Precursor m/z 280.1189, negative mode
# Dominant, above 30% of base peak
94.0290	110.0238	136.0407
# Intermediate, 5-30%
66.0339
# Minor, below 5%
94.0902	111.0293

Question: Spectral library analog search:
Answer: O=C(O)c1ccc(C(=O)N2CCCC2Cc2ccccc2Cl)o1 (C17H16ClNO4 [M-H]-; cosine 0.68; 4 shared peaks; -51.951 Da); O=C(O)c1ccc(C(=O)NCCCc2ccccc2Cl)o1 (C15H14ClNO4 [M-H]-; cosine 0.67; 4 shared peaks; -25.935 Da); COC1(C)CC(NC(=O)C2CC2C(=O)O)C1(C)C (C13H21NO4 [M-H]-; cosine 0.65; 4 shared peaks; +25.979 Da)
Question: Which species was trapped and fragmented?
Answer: [M-H]-
Question: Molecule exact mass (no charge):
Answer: 281.1263
Question: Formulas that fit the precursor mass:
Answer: C14H19NO5 (-0.5 ppm), C10H15F4N5 (-0.6 ppm), C7H16F5N5O (-4.7 ppm), C12H24FNOS2 (-7.7 ppm); 17 CHNOPSFCl formulas within 10 ppm
Question: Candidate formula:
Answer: C14H19NO5
Question: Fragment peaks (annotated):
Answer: 136.0407 C7H6NO2-, 110.0238 C5H4NO2-, 94.0290 C5H4NO-, 66.0339 C4H4N-
Question: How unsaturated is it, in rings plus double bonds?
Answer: 6
Question: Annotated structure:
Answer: COC1(C)CC(NC(=O)c2ccc(C(=O)O)o2)C1(C)C
Question: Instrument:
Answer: Bruker timsTOF Pro 2
Question: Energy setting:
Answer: 60 eV
Question: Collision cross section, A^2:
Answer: 175.6
